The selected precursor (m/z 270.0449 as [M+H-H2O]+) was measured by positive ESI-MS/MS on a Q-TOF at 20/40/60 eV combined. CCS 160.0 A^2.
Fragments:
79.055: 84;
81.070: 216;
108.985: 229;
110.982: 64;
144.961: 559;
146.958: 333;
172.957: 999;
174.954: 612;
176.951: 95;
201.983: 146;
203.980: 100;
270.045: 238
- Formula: C13H15Cl2NO2
- Structure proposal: OC1(C)CCN(C(=O)c2cc(Cl)cc(Cl)c2)CC1
